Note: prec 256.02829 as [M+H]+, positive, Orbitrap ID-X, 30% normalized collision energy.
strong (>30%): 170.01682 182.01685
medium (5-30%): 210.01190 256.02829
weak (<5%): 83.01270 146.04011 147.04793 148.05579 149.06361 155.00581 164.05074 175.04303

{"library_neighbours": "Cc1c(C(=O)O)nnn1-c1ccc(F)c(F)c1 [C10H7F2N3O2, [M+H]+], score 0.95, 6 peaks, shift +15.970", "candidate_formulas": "C10H7ClFN3O2 (-0.3 ppm), C9H7FN3O3P (+0.4 ppm), C7H10FNO6S (-1.1 ppm), C8H3F2N5O3 (+2.4 ppm), C5H8Cl2FN7 (+3.1 ppm); 15 CHNOPSFCl formulas within 5 ppm", "formula": "C10H7ClFN3O2", "smiles": "Cc1c(C(=O)O)nnn1-c1ccc(F)c(Cl)c1", "name": "1-(3-chloro-4-fluorophenyl)-5-methyl-1H-1,2,3-triazole-4-carboxylic acid"}
